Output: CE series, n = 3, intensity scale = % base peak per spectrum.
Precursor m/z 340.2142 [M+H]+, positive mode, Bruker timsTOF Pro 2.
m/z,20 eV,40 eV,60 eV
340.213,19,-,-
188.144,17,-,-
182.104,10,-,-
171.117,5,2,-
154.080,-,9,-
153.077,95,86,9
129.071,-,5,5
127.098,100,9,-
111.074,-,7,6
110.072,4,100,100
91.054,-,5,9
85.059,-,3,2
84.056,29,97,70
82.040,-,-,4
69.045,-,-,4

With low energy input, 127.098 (C5H11N4+) is the prominent product ion; with high energy input, 110.072 (C5H8N3+) is.
1. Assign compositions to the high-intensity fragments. 188.144 C13H18N+; 182.104 C7H12N5O+; 153.077 C6H9N4O+; 127.098 C5H11N4+; 110.072 C5H8N3+; 84.056 C3H6N3+
2. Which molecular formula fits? C19H25N5O
3. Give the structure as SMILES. CC(NC(=O)N1CC2CCCCC21c1ccccc1)c1nncn1C
